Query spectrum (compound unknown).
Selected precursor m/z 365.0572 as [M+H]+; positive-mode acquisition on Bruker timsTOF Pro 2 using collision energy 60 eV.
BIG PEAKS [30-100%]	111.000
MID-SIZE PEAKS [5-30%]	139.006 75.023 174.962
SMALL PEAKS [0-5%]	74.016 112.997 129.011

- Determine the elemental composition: C13H17ClN2O6S
- Propose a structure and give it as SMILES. CN(CC(=O)NCC(C)(O)C(=O)O)S(=O)(=O)c1ccc(Cl)cc1
